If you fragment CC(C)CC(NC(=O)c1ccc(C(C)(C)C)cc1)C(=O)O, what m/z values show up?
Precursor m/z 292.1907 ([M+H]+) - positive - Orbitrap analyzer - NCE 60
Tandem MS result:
# peak_mz|I(rel)
161.096|1000
146.072|317
105.069|232
91.054|181
118.077|126
131.085|35
150.067|35
151.111|27
93.070|27
55.054|27
133.101|27
